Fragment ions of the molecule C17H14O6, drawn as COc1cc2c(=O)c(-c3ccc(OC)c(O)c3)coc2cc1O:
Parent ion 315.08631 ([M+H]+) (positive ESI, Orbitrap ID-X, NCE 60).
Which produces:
abundant: 134.03614 [C8H6O2+],167.03388,201.05464,212.04695,229.04989,240.04181 [C14H8O4+],243.06542 [C14H11O4+],299.05554 [C16H11O6+] | less abundant: 166.02612,184.03642,244.07315,300.06335 [C16H12O6+]
